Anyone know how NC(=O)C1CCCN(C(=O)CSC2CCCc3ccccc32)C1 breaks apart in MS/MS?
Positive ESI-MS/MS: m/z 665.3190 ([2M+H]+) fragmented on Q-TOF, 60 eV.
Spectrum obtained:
# Peak m/z	norm. int.
112.077	11
131.086	100
152.071	4
158.062	10
158.066	8
186.058	86
203.087	32
CCS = 242.4
